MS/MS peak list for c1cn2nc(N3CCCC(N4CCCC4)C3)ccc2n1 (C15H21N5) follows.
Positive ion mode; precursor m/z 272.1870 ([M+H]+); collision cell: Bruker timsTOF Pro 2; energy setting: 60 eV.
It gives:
Big peaks (above 30% of base peak)	118.040 [C6H4N3+] / 120.056 [C6H6N3+] / 119.048 [C6H5N3+] / 147.067 [C7H7N4+] / 159.067 [C8H7N4+] / 132.056 [C7H6N3+] / 93.045 / 119.061
Ion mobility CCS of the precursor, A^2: 164.1
